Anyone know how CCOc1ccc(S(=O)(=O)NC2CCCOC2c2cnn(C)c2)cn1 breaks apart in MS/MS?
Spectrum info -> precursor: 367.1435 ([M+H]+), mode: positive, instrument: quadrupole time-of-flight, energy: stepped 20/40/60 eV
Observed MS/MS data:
"70.065","12"
"77.039","27"
"83.060","17"
"94.029","6"
"95.061","48"
"98.060","81"
"99.068","27"
"107.037","19"
"109.077","13"
"122.061","15"
"136.087","17"
"137.071","13"
"137.095","26"
"141.996","33"
"165.103","100"
"170.028","74"
"181.121","48"
"186.022","15"
"285.091","60"
"367.144","46"
CCS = 187.9
